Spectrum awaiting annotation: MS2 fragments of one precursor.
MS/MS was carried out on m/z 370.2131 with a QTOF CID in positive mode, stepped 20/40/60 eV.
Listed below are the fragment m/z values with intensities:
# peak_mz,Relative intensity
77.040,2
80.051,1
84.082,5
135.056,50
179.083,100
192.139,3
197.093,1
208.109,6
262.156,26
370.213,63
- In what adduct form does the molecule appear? [M+H]+
- Formula: C21H27N3O3
- Top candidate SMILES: Cc1ccc(OC2CCN(C(=O)c3n[nH]c4c3CC(C)OC4C)CC2)cc1
